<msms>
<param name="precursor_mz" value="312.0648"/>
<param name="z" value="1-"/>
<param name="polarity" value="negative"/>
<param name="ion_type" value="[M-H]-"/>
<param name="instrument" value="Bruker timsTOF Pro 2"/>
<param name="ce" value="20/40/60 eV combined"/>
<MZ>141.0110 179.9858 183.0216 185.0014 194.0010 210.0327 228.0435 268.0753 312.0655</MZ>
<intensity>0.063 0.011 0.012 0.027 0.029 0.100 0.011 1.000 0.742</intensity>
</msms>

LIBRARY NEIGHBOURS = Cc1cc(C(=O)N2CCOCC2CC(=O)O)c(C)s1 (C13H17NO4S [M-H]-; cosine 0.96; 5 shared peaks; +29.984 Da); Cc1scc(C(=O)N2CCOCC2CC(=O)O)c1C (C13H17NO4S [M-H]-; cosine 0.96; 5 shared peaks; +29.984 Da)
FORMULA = C14H16ClNO5
RDBE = 7
SMILES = COc1cc(C(=O)N2CCOCC2CC(=O)O)ccc1Cl
